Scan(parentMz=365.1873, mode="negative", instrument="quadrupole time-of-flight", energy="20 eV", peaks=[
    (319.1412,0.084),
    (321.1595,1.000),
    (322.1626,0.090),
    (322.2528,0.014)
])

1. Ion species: [M-H]-
2. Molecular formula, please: C22H26N2O3
3. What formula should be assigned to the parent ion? C22H25N2O3-
4. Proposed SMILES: Cc1ccc(C(NC(=O)C(NC(=O)C2CC2)C(C)O)c2ccccc2)cc1
5. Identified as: 2-(cyclopropylformamido)-3-hydroxy-N-[(4-methylphenyl)(phenyl)methyl]butanamide
